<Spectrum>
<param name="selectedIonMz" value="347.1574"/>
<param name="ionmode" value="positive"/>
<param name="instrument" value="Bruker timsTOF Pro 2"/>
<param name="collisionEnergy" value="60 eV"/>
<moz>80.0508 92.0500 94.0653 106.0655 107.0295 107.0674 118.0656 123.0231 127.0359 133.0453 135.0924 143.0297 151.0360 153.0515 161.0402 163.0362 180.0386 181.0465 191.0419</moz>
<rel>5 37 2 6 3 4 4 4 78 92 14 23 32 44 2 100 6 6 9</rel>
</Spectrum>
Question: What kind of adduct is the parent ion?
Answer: [M+H]+
Question: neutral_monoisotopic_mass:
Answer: 346.1493
Question: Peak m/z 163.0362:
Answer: C10H5F2+
Question: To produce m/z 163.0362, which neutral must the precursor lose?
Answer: C9H16N2O2
Question: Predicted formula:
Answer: C19H20F2N2O2
Question: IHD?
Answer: 10
Question: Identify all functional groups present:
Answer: amide, methoxy, benzene ring, pyridine, aryl fluoride
Question: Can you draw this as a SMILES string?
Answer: COCCN(Cc1ccccn1)C(=O)C1CC1c1ccc(F)cc1F
